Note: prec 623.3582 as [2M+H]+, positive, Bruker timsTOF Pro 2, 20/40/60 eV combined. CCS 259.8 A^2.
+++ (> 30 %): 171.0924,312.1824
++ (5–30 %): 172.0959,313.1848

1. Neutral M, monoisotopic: 311.1746
2. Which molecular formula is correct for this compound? C17H21N5O
3. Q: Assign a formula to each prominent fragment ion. 312.1824 C17H22N5O+, 171.0924 C11H11N2+
4. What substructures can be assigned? benzene ring, pyrazole
5. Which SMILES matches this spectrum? c1cccc(-n2cc(CNc3nnc(C(C)(C)C)o3)c(C)n2)c1
